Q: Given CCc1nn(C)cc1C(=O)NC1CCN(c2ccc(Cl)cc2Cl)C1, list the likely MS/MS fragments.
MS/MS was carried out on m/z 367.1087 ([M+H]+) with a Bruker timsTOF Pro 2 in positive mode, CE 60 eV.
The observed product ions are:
mz,intensity,formula
173.9878,3,C7H6Cl2N+
171.9723,3,C7H4Cl2N+
137.0713,100,C7H9N2O+
122.0480,7,
109.0765,22,C6H9N2+
94.0526,3,C5H6N2+
92.0498,6,C6H6N+
83.0605,3,C4H7N2+
82.0654,3,C5H8N+
82.0291,4,C4H4NO+
CCS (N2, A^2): 188.0
